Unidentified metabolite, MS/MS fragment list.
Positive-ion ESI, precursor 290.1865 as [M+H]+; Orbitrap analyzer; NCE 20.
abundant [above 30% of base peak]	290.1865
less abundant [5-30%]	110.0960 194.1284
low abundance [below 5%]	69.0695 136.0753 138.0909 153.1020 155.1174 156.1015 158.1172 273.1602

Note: [M+H]+ assumed; M = 290.1865 - 1.0073 = 289.1792 Da.
The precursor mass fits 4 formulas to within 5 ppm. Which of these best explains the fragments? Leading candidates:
C16H23N3O2 +0.7 ppm, 100%
C9H23N9S -1.7 ppm, 30%
C13H24FN3O3 -3.3 ppm, 56%
C11H24ClN7 +3.6 ppm, 63%
In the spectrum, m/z 153.1020 is attributed to C8H13N2O+ from C16H23N3O2, which C11H24ClN7 cannot reproduce.
Formula C16H23N3O2 matches the most product ion signal (+0.7 ppm, 7 rings plus double bonds).
Taking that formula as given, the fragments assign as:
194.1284 C10H16N3O+, loss of C6H8O
136.0753 C8H10NO+, loss of C8H14N2O
110.0960 C7H12N+, loss of C9H12N2O2
Fragmentation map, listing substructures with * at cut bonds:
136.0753 *CCc1ccnc(OC)c1
110.0960 *C12CCCC1NCC2
The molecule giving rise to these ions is COc1cc(CCNC(=O)C23CCCC2NCC3)ccn1 (C16H23N3O2).
